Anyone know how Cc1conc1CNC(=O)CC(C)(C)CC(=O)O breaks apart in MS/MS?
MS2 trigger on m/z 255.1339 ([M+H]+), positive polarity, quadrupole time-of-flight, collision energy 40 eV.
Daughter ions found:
<peaks>
96.0450; 1.00 [C5H6NO+]
113.0715; 0.74 [C5H9N2O+]
83.0496; 0.26 [C5H7O+]
73.0657; 0.24 [C4H9O+]
115.0762; 0.22 [C6H11O2+]
69.0706; 0.15 [C5H9+]
68.0506; 0.09 [C4H6N+]
84.0447; 0.08 [C4H6NO+]
</peaks>
